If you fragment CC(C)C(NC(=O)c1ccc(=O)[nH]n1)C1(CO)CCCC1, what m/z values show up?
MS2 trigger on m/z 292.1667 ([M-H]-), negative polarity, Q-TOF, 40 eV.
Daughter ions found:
mz,intensity,formula
95.026,100,C4H3N2O-
150.031,7,C6H4N3O2-
150.055,3,
178.062,38,C8H8N3O2-
218.093,9,C11H12N3O2-
292.168,15,C15H22N3O3-
